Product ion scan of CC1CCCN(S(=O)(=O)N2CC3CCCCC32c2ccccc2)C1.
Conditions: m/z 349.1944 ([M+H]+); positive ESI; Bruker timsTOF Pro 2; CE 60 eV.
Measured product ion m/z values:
       idx    peak_mz          I Annotation
         1    91.0546        100      C7H7+
         2    98.0970         85    C6H12N+
         3   129.0701         53     C10H9+
         4    84.0816         42    C5H10N+
         5   128.0626         38     C10H8+
         6   117.0704         19      C9H9+
         7   115.0549         12      C9H7+
         8   127.0551         12     C10H7+
         9    77.0395          8      C6H5+
        10    69.0708          8      C5H9+
        11    70.0659          8     C4H8N+
        12    81.0707          5      C6H9+
        13    79.0548          5      C6H7+
        14   143.0862          4    C11H11+
        15   105.0700          4      C8H9+
        16    96.0810          4    C6H10N+
        17    93.9963          4   CH4NO2S+
        18   141.0697          3     C11H9+
        19   100.1119          3    C6H14N+
        20    82.0662          2     C5H8N+
CCS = 172.4
